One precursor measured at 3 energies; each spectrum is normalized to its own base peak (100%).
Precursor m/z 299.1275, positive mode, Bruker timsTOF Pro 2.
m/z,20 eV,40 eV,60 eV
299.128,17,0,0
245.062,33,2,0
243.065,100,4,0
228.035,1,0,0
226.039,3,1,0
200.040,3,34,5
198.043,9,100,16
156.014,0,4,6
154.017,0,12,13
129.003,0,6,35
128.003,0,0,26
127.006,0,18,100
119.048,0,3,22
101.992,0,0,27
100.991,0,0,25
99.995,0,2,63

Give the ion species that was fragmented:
[M+H]+
Key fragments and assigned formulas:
243.065 C9H12ClN4O2+; 198.043 C8H9ClN3O+; 154.017 C6H5ClN3+; 128.003 C4H3ClN3+
Which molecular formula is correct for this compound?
C13H19ClN4O2
Proposed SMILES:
CC(C)(C)NC(=O)c1nc(N2CCOCC2)ncc1Cl
